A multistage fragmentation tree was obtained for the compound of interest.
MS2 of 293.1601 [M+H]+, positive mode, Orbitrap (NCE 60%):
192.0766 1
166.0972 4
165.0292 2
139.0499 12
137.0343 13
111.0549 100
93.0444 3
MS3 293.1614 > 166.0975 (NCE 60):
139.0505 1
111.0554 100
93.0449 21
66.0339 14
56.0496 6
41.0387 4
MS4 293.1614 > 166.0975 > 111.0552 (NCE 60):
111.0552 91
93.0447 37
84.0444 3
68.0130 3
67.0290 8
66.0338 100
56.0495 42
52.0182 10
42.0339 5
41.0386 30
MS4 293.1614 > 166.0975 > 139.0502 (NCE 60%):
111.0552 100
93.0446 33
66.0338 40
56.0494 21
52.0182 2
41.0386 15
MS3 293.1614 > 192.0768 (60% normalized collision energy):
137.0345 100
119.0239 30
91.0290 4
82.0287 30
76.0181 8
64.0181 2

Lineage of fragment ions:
C14H21N4O3+ -(C6H9NO2)-> C8H12N3O+ -(C3H5N)-> C5H7N2O+
C14H21N4O3+ -(C5H11NO)-> C9H10N3O2+
{"formula": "C14H20N4O3", "smiles": "C(=O)(c1cc(NC(=O)NC2(C)CCOC2)ccn1)N(C)C"}
